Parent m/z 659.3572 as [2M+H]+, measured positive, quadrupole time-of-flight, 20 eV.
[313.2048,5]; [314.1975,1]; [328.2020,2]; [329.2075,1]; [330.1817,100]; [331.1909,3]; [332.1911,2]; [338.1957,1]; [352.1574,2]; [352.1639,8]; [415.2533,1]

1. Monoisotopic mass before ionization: 329.1739
2. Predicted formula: C18H23N3O3
